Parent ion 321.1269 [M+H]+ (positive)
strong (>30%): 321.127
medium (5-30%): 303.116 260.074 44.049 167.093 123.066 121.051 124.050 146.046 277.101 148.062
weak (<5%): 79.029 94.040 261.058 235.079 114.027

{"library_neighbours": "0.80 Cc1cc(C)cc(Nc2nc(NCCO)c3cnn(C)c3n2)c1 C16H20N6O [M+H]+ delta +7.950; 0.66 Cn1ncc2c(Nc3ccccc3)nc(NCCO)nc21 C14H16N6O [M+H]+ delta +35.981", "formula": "C14H14F2N6O", "fragments": "303.116 C14H13F2N6+; 277.101 C12H11F2N6+; 260.074 C12H8F2N5+; 146.046 C6H4N5+; 44.049 C2H6N+", "neutral_losses": "H2O (water) to 303.116", "groups": "alcohol; aniline nitrogen; benzene ring; pyrazole; pyrimidine; aryl fluoride", "smiles": "Cn1ncc2c(NCCO)nc(Nc3ccc(F)c(F)c3)nc21", "instrument": "Orbitrap ID-X, MSn scans merged into one pseudo-MS2", "collision_energy": "stepped or merged NCE 20/40/45/60"}
